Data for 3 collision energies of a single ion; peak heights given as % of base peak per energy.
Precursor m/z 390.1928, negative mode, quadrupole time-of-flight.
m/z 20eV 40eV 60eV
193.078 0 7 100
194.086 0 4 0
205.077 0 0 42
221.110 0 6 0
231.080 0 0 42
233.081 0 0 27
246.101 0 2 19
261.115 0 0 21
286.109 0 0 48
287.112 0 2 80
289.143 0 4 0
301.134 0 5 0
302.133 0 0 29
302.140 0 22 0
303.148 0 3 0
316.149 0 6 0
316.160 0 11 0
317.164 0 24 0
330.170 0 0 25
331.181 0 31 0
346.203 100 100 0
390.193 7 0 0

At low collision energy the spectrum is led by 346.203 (C21H24N5-); at high energy, 193.078 (C13H9N2-) takes over.
Q: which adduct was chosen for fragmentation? [M-H]-. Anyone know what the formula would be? C22H25N5O2. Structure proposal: CCN1CC(=Cc2cnc(N(C)C)n2C)c2nc3ccccc3c(C(=O)O)c2C1.
